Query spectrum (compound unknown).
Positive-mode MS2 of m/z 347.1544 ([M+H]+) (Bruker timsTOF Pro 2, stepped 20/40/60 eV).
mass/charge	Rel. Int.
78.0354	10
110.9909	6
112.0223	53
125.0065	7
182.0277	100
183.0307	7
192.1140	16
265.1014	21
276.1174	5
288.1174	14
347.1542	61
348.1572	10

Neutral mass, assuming [M+H]+: 347.1544 - 1.0073 = 346.1471 Da.
Accurate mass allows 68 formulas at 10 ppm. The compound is C17H22N4O2S (+2.2 ppm, 9 rings plus double bonds).
My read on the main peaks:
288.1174 C15H18N3OS+, loss of C2H5NO
265.1014 C13H17N2O2S+, loss of C4H6N2
192.1140 C10H14N3O+, loss of C7H9NOS
182.0277 C8H8NO2S+, loss of C9H15N3
112.0223 C5H6NS+, loss of C12H17N3O2
Fragment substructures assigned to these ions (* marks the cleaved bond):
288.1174 *Cc1ccc(C(=O)N2CCCC(n3cc(C)cn3)C2)s1
265.1014 *C1CCCN(C(=O)c2ccc(CNC(C)=O)s2)C1
192.1140 *C(=O)N1CCCC(n2cc(C)cn2)C1
182.0277 *C(=O)c1ccc(CNC(C)=O)s1
ID: CC(=O)NCc1ccc(C(=O)N2CCCC(n3cc(C)cn3)C2)s1  FORMULA: C17H22N4O2S
